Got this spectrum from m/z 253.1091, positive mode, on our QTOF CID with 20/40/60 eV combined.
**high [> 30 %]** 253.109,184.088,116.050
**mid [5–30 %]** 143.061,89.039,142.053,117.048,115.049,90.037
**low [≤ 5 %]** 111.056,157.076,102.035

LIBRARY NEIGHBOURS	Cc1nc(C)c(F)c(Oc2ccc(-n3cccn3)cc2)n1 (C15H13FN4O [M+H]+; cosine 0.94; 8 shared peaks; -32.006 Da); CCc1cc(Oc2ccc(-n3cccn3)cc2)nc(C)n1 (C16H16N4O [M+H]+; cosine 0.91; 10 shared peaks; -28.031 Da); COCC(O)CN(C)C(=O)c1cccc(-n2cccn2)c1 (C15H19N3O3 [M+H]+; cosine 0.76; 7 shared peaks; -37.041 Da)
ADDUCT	[M+H]+
FORMULA	C14H12N4O
FRAGMENTS	143.061 C9H7N2+; 142.053 C9H6N2+
SMILES	Cc1nccc(Oc2ccc(-n3cccn3)cc2)n1
